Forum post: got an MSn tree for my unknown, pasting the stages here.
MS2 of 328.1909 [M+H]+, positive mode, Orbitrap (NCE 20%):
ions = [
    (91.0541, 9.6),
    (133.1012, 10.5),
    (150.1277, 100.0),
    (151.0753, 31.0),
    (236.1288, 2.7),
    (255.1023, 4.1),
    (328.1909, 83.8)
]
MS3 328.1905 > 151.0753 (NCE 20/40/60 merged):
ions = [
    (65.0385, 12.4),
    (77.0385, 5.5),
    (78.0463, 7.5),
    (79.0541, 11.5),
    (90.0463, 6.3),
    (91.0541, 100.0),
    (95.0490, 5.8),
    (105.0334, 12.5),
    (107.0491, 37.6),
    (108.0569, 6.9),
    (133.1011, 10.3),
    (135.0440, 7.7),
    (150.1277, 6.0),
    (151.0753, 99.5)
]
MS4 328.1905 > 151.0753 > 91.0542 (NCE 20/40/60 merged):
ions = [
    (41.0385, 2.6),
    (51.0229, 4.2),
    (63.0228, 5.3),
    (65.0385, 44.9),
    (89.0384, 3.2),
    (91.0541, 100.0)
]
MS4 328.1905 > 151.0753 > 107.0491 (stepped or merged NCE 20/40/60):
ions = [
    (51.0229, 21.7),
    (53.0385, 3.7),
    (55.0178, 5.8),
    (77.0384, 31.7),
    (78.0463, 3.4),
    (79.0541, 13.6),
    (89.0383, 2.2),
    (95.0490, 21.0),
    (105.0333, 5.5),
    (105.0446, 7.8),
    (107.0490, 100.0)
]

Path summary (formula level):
C20H26NO3+ -(C11H15NO)-> C9H11O2+ -(C2H4O2)-> C7H7+
C20H26NO3+ -(C11H15NO)-> C9H11O2+ -(C2H4O)-> C7H7O+
1. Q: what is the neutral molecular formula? C20H25NO3
2. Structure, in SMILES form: COc1ccc(CC(=O)NCCCCc2ccccc2)cc1OC
